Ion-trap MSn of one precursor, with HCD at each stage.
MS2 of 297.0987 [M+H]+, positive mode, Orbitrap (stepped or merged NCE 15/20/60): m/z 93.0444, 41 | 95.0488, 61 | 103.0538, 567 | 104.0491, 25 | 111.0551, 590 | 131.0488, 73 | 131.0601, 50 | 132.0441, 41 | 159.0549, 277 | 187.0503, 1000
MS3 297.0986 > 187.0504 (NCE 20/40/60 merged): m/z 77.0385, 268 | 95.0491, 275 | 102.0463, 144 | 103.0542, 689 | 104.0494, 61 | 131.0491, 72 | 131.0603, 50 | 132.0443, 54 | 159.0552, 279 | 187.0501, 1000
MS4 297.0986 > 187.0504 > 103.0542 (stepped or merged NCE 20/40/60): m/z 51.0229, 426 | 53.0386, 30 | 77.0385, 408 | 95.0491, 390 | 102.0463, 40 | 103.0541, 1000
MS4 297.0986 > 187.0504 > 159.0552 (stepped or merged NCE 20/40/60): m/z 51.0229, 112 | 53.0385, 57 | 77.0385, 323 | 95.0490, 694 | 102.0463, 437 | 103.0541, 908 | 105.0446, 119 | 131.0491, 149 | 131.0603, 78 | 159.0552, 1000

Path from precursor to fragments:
C15H13N4O3+ -(C5H6N2O)-> C10H7N2O2+ -(CO)-> C9H7N2O+
What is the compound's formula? C15H12N4O3. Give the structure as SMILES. O=C(Cc1n[nH]c(=O)c2ccccc12)Nc1ccc[nH]c1=O.
